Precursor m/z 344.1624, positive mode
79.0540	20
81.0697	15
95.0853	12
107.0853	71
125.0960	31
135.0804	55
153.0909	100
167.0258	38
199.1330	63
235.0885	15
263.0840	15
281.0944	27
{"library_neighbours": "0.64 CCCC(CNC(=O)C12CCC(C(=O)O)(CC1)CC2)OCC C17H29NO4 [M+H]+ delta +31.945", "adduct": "[M+NH4]+", "neutral_mass": "326.1285", "formula": "C17H23ClO4", "class": "Benzenoids > Phenol ethers", "name": "Etomoxir", "smiles": "CCOC(=O)C1(CCCCCCOc2ccc(Cl)cc2)CO1", "instrument": "Orbitrap ID-X", "collision_energy": "NCE 15/20 merged"}
